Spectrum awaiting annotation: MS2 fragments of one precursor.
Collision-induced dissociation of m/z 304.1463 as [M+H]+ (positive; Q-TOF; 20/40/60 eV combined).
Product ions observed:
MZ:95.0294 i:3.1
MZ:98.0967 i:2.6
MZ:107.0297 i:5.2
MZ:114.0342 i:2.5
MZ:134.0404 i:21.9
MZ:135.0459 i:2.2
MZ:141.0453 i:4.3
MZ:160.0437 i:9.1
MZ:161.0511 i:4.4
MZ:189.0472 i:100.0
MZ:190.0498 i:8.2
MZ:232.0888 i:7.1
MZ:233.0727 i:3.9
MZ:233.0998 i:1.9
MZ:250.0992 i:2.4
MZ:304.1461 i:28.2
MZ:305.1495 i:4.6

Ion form [M+H]+; neutral M computed as 304.1463 - 1.0073 = 303.1390.
Candidate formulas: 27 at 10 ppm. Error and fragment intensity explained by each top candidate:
C18H22ClNO +0.1 ppm, 65%
C17H22NO2P +0.7 ppm, 70%
C16H18FN3O2 +2.4 ppm, 91%
C8H22FN5O4S +4.5 ppm, 72%
C11H19ClFN7 +5.2 ppm, 68%
Best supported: C16H18FN3O2, mass error +2.4 ppm, RDBE 9.
Peak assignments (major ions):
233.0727 C12H10FN2O2+, loss of C4H9N
232.0888 C12H11FN3O+, loss of C4H8O
189.0472 C10H6FN2O+, loss of C6H13NO
161.0511 C9H6FN2+, loss of C7H13NO2
160.0437 C9H5FN2+, loss of C7H14NO2
141.0453 C9H5N2+, loss of C7H14FNO2
95.0294 C6H4F+, loss of C10H15N3O2
Spectrum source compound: CCC1CN(C(=O)c2ccn(-c3ccc(F)cc3)n2)CCO1, C16H18FN3O2.
